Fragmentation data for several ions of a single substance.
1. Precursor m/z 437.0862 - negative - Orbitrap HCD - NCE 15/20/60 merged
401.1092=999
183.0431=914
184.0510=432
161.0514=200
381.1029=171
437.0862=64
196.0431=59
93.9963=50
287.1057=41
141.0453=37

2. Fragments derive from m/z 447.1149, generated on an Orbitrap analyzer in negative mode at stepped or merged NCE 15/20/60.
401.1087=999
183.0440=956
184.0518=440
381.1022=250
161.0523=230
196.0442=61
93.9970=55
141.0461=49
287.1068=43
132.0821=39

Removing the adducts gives 402.1168 from 437.0862 as [M+Cl]-, 402.1167 from 447.1149 as [M+HCOO]-.
formula	C19H19FN4O3S
fragments	from the [M+HCOO]- precursor, 401.1087 C19H18FN4O3S-; 381.1022 C19H17N4O3S-; 196.0442 C9H10NO2S-; 184.0518 C10H6N3O-; 161.0523 C9H6FN2-
smiles	CNS(=O)(=O)c1cccc(C(C)NC(=O)c2cn[nH]c2-c2ccccc2F)c1
